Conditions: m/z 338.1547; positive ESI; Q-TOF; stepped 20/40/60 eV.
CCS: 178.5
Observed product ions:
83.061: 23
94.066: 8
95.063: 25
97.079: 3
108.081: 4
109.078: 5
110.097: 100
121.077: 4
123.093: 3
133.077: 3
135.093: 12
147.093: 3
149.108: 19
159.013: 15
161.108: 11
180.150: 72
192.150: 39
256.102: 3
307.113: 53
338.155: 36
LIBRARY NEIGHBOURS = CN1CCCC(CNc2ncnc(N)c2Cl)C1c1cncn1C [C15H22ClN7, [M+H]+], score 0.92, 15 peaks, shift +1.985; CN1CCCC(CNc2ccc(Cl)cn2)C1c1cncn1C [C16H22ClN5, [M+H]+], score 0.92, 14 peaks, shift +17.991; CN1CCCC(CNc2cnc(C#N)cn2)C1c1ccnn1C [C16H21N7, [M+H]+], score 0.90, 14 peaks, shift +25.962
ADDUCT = [M+H]+
CANDIDATE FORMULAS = C16H21ClFN5 (+1.4 ppm), C16H23N3O3S (+4.2 ppm), C11H23F4N3O2S (+8.0 ppm); 46 CHNOPSFCl formulas within 10 ppm
FORMULA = C16H21ClFN5
SMILES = CN1CCCC(CNc2ncc(Cl)cc2F)C1c1cncn1C
